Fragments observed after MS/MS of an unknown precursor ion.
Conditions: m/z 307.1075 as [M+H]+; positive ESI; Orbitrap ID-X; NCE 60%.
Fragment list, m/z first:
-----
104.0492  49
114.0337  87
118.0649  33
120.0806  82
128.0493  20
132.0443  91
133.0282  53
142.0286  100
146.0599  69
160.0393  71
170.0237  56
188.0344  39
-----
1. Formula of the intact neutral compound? C18H14N2O3
2. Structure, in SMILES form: N#CC(=Cc1ccc(O)c(O)c1)C(=O)N1CCc2ccccc21
3. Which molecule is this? Tyrphostin AG 528
